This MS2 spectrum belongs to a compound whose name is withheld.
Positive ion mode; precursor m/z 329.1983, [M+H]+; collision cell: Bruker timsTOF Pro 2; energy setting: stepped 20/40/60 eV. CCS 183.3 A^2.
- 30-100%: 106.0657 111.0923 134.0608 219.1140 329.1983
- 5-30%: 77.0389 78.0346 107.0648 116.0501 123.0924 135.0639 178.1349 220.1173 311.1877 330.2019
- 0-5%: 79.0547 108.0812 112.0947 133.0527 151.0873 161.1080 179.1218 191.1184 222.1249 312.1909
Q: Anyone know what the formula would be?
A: C18H24N4O2
Q: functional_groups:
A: amide; pyridine; pyrazole
Q: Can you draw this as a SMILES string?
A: CCc1cnccc1C(=O)NC1CCOC1c1c(C)nn(C)c1C
Q: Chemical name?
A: 3-ethyl-N-[(2R,3S)-2-(1,3,5-trimethyl-1H-pyrazol-4-yl)oxolan-3-yl]pyridine-4-carboxamide
